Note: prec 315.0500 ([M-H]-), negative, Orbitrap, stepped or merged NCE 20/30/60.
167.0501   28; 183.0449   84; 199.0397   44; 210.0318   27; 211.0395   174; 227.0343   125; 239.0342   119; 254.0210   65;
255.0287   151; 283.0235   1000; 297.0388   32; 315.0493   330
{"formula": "C16H12O7", "fragments": "297.0388 C16H9O6-; 283.0235 C15H7O6-; 255.0287 C14H7O5-; 254.0210 C14H6O5-; 239.0342 C14H7O4-; 227.0343 C13H7O4-; 211.0395 C13H7O3-; 199.0397 C12H7O3-", "smiles": "COCc1c(O)cc2c(c1O)C(=O)c1c(O)cc(O)cc1C2=O"}
